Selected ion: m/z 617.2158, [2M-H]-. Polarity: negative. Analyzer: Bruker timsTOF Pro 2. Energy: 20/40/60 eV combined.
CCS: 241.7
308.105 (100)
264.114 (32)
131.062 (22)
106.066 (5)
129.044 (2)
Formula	C17H15N3O3
Groups	carboxylic acid; amide; benzene ring; pyridine
Smiles	Cc1cc(NC(=O)Cc2c[nH]c3ncccc23)ccc1C(=O)O
